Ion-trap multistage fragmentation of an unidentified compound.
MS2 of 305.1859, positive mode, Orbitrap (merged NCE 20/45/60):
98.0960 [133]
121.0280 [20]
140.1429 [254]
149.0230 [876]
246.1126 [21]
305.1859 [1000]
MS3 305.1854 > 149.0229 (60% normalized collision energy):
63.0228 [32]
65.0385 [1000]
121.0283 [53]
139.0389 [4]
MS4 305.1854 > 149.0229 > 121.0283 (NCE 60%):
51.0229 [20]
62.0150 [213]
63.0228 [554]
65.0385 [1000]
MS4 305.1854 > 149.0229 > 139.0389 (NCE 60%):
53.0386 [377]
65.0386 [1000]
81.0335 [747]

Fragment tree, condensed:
C17H25N2O3+ -(C9H20N2)-> C8H5O3+ -(CO)-> C7H5O2+
Selected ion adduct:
[M+H]+
Chemical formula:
C17H24N2O3
What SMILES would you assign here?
CC(C)N1CCC(CNC(=O)c2ccc3c(c2)OCO3)CC1
